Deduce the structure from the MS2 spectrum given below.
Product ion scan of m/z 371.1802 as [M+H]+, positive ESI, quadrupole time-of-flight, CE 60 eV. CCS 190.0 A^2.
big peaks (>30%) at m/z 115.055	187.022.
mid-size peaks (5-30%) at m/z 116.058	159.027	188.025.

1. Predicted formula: C21H26N2O2S
2. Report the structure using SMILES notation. CC1CN(C2CCN(C(=O)c3ccc(-c4ccccc4)s3)CC2)CCO1
